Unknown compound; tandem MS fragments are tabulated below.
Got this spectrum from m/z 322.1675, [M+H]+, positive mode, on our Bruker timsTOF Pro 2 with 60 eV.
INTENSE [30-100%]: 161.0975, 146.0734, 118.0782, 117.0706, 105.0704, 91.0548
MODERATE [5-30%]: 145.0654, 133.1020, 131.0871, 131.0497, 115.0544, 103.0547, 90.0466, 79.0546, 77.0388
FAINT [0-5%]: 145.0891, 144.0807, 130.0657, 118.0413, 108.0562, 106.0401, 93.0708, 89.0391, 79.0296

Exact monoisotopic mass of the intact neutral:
321.1590
Annotated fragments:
161.0975 C11H13O+, 145.0654 C10H9O+, 133.1020 C10H13+, 131.0871 C10H11+, 118.0782 C9H10+, 117.0706 C9H9+, 115.0544 C9H7+, 77.0388 C6H5+
What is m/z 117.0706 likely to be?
C9H9+
Deduce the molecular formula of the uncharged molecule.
C18H19N5O
Any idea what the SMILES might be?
CC(C)(C)c1ccc(C(=O)Nc2cnn(-c3ncccn3)c2)cc1
